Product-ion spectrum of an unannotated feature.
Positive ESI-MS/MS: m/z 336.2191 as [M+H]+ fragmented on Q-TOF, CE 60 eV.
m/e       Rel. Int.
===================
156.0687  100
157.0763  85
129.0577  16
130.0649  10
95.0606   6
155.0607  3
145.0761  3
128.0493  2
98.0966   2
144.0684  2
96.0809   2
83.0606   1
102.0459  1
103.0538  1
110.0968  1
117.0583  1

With [M+H]+ as the ion type, we get M = 336.2191 - 1.0073 = 335.2118.
Candidate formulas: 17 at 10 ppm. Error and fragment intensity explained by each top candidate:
C17H26FN5O -0.9 ppm, 99%
C20H25N5 +2.5 ppm, 100%
C17H29N5S -7.6 ppm, 99%
Coverage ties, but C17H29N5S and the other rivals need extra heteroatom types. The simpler C20H25N5 is right (+2.5 ppm; RDBE 11).
Peak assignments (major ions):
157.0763 C10H9N2+, loss of C10H17N3
156.0687 C10H8N2+, loss of C10H18N3
155.0607 C10H7N2+, loss of C10H19N3
130.0649 C9H8N+, loss of C11H18N4
129.0577 C9H7N+, loss of C11H19N4
95.0606 C5H7N2+, loss of C15H19N3
Likely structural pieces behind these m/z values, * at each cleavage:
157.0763 *CNc1ccnc2ccccc12
156.0687 *CNc1ccnc2ccccc12
155.0607 *CNc1ccnc2ccccc12
130.0649 *c1ccnc2ccccc12
This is N-{[(2R,3S)-1-methyl-2-(1-methyl-1H-pyrazol-5-yl)piperidin-3-yl]methyl}quinolin-4-amine (C20H25N5): CN1CCCC(CNc2ccnc3ccccc23)C1c1ccnn1C
